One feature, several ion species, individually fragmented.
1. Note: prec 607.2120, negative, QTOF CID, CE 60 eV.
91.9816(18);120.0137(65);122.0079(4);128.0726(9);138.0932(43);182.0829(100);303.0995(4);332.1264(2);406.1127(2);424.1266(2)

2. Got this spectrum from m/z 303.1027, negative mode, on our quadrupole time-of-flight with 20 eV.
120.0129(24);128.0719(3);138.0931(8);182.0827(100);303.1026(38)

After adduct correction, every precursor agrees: 304.1096 from 607.2120 as [2M-H]-; 304.1100 from 303.1027 as [M-H]-.
{"formula": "C12H20N2O5S", "fragments": "from the [M-H]- precursor, 182.0827 C9H12NO3-, 138.0931 C8H12NO-, 128.0719 C6H10NO2-, 120.0129 C3H6NO2S-", "name": "1-[3-(1,1-dioxo-1lambda6,2-thiazolidin-2-yl)propanoyl]piperidine-3-carboxylic acid", "smiles": "O=C(O)C1CCCN(C(=O)CCN2CCCS2(=O)=O)C1"}
